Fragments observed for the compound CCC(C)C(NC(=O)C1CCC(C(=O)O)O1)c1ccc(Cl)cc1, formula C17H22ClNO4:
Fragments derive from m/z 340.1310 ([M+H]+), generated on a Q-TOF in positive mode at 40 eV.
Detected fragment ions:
125.0158	999	C7H6Cl+
139.0314	421
103.0549	68
86.0607	62	C4H8NO+
114.0555	32	C5H8NO2+
87.0448	29	C4H7O2+
